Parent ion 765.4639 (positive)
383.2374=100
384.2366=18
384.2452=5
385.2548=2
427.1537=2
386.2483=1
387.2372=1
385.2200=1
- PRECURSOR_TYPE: [2M+H]+
- Give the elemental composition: C20H34N2O3S
- Instrument: Bruker timsTOF Pro 2
- Which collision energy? 20 eV
- Collision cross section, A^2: 281.9
